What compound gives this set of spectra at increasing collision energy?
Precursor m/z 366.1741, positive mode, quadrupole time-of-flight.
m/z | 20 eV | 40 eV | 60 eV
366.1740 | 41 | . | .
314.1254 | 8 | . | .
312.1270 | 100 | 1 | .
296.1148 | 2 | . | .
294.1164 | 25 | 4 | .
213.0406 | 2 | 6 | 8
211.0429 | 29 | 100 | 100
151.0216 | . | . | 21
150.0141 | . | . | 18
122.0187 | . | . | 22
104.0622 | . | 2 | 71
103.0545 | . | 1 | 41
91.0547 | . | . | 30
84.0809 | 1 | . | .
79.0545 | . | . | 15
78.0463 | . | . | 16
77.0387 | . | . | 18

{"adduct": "[M+H]+", "formula": "C19H27NO4S", "smiles": "CCc1ccc(C(=O)N2CCC(OCC3CC3)CC2)cc1S(C)(=O)=O"}
